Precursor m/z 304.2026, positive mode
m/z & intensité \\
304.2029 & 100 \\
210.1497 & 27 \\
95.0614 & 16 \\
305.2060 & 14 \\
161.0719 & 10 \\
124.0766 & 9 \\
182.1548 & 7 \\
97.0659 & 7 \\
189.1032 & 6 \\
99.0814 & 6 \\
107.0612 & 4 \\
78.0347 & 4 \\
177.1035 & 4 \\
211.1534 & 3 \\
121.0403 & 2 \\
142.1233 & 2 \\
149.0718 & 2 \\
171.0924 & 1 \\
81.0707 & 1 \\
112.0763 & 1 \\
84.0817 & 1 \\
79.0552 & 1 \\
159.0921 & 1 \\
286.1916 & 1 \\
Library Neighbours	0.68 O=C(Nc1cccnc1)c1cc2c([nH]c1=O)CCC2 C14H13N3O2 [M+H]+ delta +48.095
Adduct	[M+H]+
Formula	C17H25N3O2
Smiles	O=C(Nc1ccccn1)C1CCCN(CC2CCOCC2)C1
Instrument	Bruker timsTOF Pro 2
Collision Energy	20/40/60 eV combined
Ccs	176.2
